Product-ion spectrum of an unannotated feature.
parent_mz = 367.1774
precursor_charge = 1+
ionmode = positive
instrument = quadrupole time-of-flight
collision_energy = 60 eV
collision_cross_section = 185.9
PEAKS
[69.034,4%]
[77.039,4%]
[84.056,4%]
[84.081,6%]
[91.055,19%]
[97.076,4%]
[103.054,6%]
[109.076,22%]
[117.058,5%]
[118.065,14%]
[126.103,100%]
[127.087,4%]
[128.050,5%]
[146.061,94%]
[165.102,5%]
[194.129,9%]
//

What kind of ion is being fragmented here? [M+H]+
Identify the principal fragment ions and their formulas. 146.061 C9H8NO+; 126.103 C6H12N3+; 118.065 C8H8N+; 109.076 C6H9N2+; 91.055 C7H7+
The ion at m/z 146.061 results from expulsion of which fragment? C11H15N3O2
State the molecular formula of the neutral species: C20H22N4O3
Which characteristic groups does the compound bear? amide, lactam, benzene ring, piperidine
Common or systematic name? 6-{2-[3-(5-cyclopropyl-1,2,4-oxadiazol-3-yl)piperidin-1-yl]-2-oxoethyl}-2,3-dihydro-1H-indol-2-one
Top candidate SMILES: O=C1Cc2ccc(CC(=O)N3CCCC(c4noc(C5CC5)n4)C3)cc2N1
